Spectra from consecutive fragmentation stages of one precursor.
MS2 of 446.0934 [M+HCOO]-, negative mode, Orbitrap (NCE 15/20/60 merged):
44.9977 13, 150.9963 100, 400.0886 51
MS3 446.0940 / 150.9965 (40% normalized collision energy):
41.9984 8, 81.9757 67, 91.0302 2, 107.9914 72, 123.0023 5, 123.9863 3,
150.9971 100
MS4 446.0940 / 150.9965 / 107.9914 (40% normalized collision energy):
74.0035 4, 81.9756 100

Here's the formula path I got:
C21H21ClN3O4S-, minus C15H18ClNO3 gives C6H3N2OS-, minus CHNO gives C5H2NS-
Give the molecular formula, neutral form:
C20H20ClN3O2S
Annotated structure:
O=C(NCCn1cnc2ccsc2c1=O)C1(c2ccc(Cl)cc2)CCCC1
